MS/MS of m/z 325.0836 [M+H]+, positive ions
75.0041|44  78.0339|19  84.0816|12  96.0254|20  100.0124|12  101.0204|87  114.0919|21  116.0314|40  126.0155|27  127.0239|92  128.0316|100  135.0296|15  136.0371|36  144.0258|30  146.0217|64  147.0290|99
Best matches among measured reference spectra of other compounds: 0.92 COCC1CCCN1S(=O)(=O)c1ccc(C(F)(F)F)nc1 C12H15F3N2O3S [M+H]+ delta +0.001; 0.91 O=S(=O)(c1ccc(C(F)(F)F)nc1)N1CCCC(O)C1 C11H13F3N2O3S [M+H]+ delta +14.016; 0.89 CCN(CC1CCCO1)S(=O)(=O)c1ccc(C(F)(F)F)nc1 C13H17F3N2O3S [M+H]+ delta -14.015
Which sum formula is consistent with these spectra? C12H15F3N2O3S
Can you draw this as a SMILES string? CC1CCOCCN1S(=O)(=O)c1ccc(C(F)(F)F)nc1
What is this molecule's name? 5-methyl-4-{[6-(trifluoromethyl)pyridin-3-yl]sulfonyl}-1,4-oxazepane
Instrument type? Bruker timsTOF Pro 2
Collision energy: 60 eV
CCS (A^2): 163.2
